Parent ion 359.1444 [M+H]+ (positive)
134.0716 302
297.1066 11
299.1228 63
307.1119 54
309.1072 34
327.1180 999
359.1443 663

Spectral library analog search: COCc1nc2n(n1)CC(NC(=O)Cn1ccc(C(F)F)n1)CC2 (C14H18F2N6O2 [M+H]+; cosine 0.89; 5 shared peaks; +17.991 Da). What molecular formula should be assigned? C14H17F3N6O2. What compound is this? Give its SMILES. COCc1nc2n(n1)CC(NC(=O)Cn1ccc(C(F)(F)F)n1)CC2. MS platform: Bruker timsTOF Pro 2. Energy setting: 20 eV. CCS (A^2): 173.0.
